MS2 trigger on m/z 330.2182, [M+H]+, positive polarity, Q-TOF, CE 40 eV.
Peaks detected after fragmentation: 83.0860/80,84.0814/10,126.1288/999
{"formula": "C19H27N3O2", "groups": "amide, lactam, tertiary amine, benzene ring, piperidine", "smiles": "CC1CC(C)CN(CC(=O)Nc2cccc(N3CCCC3=O)c2)C1", "name": "2-(3,5-dimethylpiperidin-1-yl)-N-[3-(2-oxopyrrolidin-1-yl)phenyl]acetamide"}
